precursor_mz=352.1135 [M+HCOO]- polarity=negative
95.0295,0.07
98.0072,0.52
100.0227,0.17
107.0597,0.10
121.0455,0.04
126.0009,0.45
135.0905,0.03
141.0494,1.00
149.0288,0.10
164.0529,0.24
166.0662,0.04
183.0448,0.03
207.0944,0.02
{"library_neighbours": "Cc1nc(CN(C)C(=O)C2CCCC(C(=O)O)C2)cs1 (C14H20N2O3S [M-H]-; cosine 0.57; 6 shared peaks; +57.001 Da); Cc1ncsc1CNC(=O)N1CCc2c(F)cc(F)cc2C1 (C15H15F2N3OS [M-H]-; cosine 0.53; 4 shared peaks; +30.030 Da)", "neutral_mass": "307.1155", "formula": "C15H18FN3OS", "smiles": "Cc1ncc(C(C)NC(=O)NC(C)c2ccc(F)cc2)s1", "instrument": "Bruker timsTOF Pro 2", "collision_energy": "40 eV", "ccs": "184.9"}
